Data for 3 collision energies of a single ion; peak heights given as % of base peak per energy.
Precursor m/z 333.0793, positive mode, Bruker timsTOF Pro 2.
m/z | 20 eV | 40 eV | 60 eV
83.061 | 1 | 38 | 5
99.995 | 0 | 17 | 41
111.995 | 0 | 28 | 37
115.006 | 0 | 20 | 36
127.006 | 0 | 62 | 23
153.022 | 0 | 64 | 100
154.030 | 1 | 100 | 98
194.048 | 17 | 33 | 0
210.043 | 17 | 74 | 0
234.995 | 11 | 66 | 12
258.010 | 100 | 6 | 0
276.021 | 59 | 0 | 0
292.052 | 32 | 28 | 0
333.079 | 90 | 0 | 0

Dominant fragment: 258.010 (C9H9ClN3O2S+) at low energy, 153.022 (C7H6ClN2+) at high energy.
adduct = [M+H]+
formula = C12H17ClN4O3S
smiles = CC(CC#N)NS(=O)(=O)c1cnc(NCCCO)c(Cl)c1
name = 5-chloro-N-(1-cyanopropan-2-yl)-6-[(3-hydroxypropyl)amino]pyridine-3-sulfonamide
